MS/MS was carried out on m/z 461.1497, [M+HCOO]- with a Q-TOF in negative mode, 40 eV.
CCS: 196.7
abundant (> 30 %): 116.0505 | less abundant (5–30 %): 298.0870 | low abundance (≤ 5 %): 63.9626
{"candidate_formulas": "C20H24N4O4S (-0.8 ppm), C22H31Cl2FS (+1.8 ppm), C16H20N10O2S (+5.7 ppm), C17H34Cl2N2OS2 (+6.1 ppm), C15H27ClF6N2S (+6.6 ppm); 168 CHNOPSFCl formulas within 10 ppm", "formula": "C20H24N4O4S", "fragments": "298.0870 C12H16N3O4S-, 116.0505 C8H6N-, 63.9626 O2S-", "rdbe": "11", "smiles": "Cc1noc(C)c1S(=O)(=O)N1CCN(C(=O)CCn2ccc3ccccc32)CC1"}
